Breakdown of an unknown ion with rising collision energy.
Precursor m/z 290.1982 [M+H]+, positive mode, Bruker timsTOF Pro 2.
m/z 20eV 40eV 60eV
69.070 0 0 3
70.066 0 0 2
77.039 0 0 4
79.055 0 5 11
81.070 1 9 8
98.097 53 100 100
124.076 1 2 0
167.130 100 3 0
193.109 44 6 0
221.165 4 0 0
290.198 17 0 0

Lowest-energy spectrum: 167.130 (C8H15N4+) on top. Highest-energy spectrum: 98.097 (C6H12N+) on top.
1. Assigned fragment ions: 193.109 C9H13N4O+, 167.130 C8H15N4+, 98.097 C6H12N+, 79.055 C6H7+
2. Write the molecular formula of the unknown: C15H23N5O
3. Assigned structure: O=C(NC1CC=CCC1)N1CCC(Cn2cncn2)CC1
